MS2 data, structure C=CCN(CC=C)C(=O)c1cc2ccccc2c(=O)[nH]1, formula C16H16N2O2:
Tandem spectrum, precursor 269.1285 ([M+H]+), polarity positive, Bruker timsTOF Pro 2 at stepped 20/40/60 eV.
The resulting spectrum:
m/e & rel. int. \\
89.0391 & 82 \\
117.0343 & 9 \\
144.0453 & 100 \\
162.0556 & 2 \\
172.0401 & 60 \\
184.0756 & 3 \\
186.0920 & 7 \\
199.0507 & 2 \\
211.0866 & 5 \\
212.0713 & 7 \\
269.1287 & 16 \\
CCS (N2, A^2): 159.5
